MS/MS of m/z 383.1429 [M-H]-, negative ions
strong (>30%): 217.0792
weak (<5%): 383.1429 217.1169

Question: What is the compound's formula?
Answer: C21H24N2O3S
Question: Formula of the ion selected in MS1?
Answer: C21H23N2O3S-
Question: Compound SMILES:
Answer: CC(C)c1ccc(-c2csc(NC(=O)C3C4CCC(C4)C3C(=O)O)n2)cc1
Question: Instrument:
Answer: Orbitrap ID-X
Question: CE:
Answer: 20% (normalized)
